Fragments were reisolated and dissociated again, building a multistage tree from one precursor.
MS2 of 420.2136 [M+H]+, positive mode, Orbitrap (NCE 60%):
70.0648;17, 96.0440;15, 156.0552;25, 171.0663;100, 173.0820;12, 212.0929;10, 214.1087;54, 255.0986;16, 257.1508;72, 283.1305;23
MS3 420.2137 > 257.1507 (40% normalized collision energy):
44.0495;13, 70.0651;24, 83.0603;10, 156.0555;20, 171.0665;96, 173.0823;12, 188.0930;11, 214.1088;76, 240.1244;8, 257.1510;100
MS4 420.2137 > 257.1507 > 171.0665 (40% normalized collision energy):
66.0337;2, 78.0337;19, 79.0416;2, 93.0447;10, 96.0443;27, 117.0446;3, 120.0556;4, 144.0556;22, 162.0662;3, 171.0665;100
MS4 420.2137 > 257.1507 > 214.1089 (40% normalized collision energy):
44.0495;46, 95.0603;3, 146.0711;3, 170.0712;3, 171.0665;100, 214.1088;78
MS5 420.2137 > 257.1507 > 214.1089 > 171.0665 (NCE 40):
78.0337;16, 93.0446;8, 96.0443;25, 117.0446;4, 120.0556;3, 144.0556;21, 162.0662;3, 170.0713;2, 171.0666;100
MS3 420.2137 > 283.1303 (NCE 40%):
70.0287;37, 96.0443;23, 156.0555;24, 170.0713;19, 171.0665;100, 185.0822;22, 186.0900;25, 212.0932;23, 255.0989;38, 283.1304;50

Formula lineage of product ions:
C22H26N7O2+ -(C9H9NO2)-> C13H17N6+ -(C4H10N2)-> C9H7N4+
C22H26N7O2+ -(C9H9NO2)-> C13H17N6+ -(C2H5N)-> C11H12N5+ -(C2H5N)-> C9H7N4+
C22H26N7O2+ -(C8H11NO)-> C14H15N6O+
Formula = C22H25N7O2
Smiles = COc1ccc(C)cc1NC(=O)N1CCN(c2ccc(Nc3ccccn3)nn2)CC1
